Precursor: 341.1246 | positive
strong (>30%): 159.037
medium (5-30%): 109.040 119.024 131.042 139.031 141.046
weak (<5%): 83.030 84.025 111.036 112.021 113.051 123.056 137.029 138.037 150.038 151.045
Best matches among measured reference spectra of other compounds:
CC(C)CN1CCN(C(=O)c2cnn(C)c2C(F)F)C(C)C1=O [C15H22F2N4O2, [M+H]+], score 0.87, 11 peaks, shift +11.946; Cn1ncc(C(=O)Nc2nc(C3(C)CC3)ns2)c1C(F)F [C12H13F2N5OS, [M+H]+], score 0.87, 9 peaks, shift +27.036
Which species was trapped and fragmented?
[M+H]+
Possible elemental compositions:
C15H18F2N4OS (+1.1 ppm), C16H21ClN2O4 (-4.9 ppm), C15H15F3N4O2 (+7.7 ppm); 73 CHNOPSFCl formulas within 10 ppm
Neutral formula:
C15H18F2N4OS
Q: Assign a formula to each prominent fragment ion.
159.037 C6H5F2N2O+, 141.046 C6H6FN2O+, 139.031 C6H4FN2O+, 138.037 C7H8NS+, 131.042 C5H5F2N2+, 119.024 C6H3N2O+, 111.036 C5H4FN2+, 109.040 C5H5N2O+
RDB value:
8
Present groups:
amide; piperidine; pyrazole; thiazole
Can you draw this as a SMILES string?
Cc1cnc(C2CCN(C(=O)c3cnn(C)c3C(F)F)CC2)s1
MS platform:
Bruker timsTOF Pro 2
CE:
60 eV
CCS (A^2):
171.9
